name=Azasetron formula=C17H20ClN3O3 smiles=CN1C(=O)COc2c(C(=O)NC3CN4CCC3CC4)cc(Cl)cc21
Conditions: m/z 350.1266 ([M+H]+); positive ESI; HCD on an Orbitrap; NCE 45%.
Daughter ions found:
{"MZ": [110.096, 224.011, 350.126, 82.065, 81.070, 56.049, 68.049, 55.054], "rel": [100, 65, 27, 26, 20, 10, 8, 7]}
